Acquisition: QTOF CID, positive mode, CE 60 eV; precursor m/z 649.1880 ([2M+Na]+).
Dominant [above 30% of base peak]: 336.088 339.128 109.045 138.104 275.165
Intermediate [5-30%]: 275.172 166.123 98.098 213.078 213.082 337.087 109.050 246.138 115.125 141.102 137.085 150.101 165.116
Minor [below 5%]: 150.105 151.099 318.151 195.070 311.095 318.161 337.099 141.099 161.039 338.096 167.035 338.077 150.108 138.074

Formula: C14H19NO5S
Rdbe: 6
Groups: amide; methoxy; benzene ring
Smiles: COc1cc(OC)cc(C(=O)NCC2CCS(=O)(=O)C2)c1
